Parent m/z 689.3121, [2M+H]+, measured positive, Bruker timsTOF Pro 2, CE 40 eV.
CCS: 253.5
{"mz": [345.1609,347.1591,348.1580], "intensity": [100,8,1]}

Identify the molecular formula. C15H20N8S. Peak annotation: 345.1609 C15H21N8S+.
